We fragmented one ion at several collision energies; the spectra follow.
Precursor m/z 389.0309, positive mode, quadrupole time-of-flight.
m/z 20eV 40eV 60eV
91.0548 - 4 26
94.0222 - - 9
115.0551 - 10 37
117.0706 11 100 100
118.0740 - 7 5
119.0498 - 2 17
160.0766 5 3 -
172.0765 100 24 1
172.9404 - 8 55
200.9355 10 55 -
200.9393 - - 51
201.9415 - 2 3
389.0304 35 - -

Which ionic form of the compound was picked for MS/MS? [M+H]+. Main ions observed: 200.9355 C7H3BrFO+, 172.9404 C6H3BrF+. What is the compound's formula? C18H14BrFN2O2. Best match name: 2-bromo-5-fluoro-N-{[5-(4-methylphenyl)-1,3-oxazol-2-yl]methyl}benzamide. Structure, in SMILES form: Cc1ccc(-c2cnc(CNC(=O)c3cc(F)ccc3Br)o2)cc1.
